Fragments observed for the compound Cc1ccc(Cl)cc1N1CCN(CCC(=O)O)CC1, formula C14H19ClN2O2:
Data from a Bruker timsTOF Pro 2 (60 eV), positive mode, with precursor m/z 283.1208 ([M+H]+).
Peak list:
89.039 [186]
91.055 [194]
117.058 [999]
118.066 [564]
125.016 [483]
130.066 [324]
132.082 [485]
144.081 [694]
152.027 [456]
164.027 [293]
168.058 [387]
193.053 [136]
